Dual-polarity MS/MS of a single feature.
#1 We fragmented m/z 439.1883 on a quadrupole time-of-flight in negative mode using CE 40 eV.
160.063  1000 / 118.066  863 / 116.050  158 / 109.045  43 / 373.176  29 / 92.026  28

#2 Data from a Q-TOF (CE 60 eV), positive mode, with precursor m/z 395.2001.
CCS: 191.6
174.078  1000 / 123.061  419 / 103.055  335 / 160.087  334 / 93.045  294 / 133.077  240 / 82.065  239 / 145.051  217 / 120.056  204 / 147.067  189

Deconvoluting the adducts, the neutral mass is 394.1901 from 439.1883 as [M+HCOO]-; 394.1928 from 395.2001 as [M+H]+.
Q: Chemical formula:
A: C21H23FN6O
Q: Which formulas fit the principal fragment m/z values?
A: from the [M+HCOO]- precursor, 160.063 C7H6N5-; 118.066 C8H8N-; 116.050 C8H6N-; 109.045 C7H6F-
Q: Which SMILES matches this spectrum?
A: O=C(NCCc1ccccc1F)C1CCN(c2cncc(-n3cccn3)n2)CC1
